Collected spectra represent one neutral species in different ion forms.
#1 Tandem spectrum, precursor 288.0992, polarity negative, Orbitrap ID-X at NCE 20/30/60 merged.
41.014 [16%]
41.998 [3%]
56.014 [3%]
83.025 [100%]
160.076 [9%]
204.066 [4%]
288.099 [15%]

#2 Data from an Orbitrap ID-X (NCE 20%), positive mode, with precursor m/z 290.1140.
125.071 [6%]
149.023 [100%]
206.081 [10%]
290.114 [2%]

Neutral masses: 289.1065 from 288.0992 as [M-H]-; 289.1067 from 290.1140 as [M+H]+.
Question: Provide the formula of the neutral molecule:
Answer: C14H15N3O4
Question: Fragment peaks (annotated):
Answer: from the [M-H]- precursor, 204.066 C11H10NO3-; 160.076 C10H10NO-; 83.025 C3H3N2O-; 41.998 CNO-; 41.014 CHN2-
Question: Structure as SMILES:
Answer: c1ccc(C(=O)NC(CC)c2noc(C)n2)cc1C(=O)O
